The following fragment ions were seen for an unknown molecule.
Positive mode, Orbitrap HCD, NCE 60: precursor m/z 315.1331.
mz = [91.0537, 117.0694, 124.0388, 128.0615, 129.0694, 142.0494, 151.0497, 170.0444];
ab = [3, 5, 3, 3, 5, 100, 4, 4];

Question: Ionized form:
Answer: [M+H]+
Question: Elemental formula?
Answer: C17H18N2O4
Question: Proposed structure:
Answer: c1(OC)c[nH]c(C(=O)N2CCOC(c3ccccc3)C2)cc1=O
